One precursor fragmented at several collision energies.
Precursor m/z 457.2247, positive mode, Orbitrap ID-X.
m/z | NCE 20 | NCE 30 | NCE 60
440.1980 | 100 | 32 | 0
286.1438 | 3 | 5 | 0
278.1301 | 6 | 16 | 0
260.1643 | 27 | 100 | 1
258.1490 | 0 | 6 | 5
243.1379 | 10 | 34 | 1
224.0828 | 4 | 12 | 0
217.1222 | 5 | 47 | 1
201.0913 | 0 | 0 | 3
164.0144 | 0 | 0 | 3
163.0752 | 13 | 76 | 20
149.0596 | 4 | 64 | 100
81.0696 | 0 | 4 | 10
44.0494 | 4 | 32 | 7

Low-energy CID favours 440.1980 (C24H27FN3O4+), whereas high-energy CID favours 149.0596 (C9H9O2+).
ADDUCT	[M+NH4]+
FRAGMENTS	440.1980 C24H27FN3O4+; 278.1301 C14H17FN3O2+; 260.1643 C16H22NO2+; 243.1379 C16H19O2+; 224.0828 C10H11FN3O2+; 217.1222 C14H17O2+; 163.0752 C10H11O2+; 149.0596 C9H9O2+
FORMULA	C24H26FN3O4
SMILES	C12(CCCC1)CN(C(=O)Nc1ccc(F)c(C(N)=O)c1)C(C)c1cc3c(cc12)OCCO3
